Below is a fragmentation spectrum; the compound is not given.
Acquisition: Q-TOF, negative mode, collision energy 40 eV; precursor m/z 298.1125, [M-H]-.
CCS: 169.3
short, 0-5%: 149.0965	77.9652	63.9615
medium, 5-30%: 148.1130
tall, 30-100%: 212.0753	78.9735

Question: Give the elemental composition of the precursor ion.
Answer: C14H20NO4S-
Question: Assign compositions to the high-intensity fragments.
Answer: 212.0753 C10H14NO2S-, 78.9735 HNO2S-, 77.9652 NO2S-
Question: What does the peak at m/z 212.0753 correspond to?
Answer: C10H14NO2S-
Question: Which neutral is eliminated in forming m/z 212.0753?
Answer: C4H6O2
Question: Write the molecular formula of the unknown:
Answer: C14H21NO4S
Question: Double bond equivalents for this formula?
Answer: 5
Question: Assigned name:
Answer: 4-(2,3,5,6-tetramethylbenzenesulfonamido)butanoic acid
Question: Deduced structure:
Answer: Cc1cc(C)c(C)c(S(=O)(=O)NCCCC(=O)O)c1C
